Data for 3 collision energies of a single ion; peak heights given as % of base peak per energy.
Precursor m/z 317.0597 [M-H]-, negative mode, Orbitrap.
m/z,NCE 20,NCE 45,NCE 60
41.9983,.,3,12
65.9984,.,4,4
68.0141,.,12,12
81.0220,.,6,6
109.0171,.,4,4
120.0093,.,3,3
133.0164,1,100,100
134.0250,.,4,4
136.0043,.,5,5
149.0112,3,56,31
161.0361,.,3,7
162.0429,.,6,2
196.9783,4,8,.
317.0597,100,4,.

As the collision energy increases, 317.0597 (C15H13N2O4S-) gives way to 133.0164 (C7H3NO2-) as the dominant ion.
Fragments	133.0164 C7H3NO2-, 41.9983 CNO-
Formula	C15H14N2O4S
Smiles	c1(S(=O)(=O)N(C)Cc2ccccc2)ccc2[nH]c(=O)oc2c1
